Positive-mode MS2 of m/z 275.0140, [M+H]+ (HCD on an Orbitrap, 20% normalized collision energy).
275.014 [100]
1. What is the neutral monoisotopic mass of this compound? 274.0065
2. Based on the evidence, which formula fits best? C14H8Cl2N2
